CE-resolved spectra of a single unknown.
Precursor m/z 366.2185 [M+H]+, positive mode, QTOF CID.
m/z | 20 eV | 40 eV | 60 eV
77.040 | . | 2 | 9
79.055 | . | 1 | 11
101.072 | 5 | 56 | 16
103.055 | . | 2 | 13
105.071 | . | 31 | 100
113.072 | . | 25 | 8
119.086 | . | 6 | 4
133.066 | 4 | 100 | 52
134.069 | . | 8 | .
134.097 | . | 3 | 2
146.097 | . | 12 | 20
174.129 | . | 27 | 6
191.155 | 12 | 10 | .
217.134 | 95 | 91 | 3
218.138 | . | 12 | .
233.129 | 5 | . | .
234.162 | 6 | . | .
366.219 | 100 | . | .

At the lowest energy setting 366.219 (C22H28N3O2+) is the base peak; at the highest, 105.071 (C8H9+) is.
Annotate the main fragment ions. 217.134 C13H17N2O+; 191.155 C12H19N2+; 174.129 C12H16N+; 146.097 C10H12N+; 133.066 C9H9O+; 113.072 C5H9N2O+; 105.071 C8H9+; 103.055 C8H7+
Which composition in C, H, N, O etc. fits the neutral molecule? C22H27N3O2
Structure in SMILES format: O=C(NCCCN1CCc2ccccc2C1)NC1CCOc2ccccc21
